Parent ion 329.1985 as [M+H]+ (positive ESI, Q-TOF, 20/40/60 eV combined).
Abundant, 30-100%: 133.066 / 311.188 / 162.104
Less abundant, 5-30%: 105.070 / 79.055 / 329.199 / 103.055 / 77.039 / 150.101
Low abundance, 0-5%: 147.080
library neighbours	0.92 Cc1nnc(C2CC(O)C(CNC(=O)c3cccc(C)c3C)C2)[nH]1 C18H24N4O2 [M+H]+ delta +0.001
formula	C18H24N4O2
fragments	311.188 C18H23N4O+; 162.104 C9H12N3+; 133.066 C9H9O+
neutral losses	H2O (water) to 311.188
smiles	OC1CC(c2nnc(C)[nH]2)CC1CNC(=O)c1ccc(CC)cc1
name	4-ethyl-N-{[(1R,2R,4S)-2-hydroxy-4-(5-methyl-4H-1,2,4-triazol-3-yl)cyclopentyl]methyl}benzamide
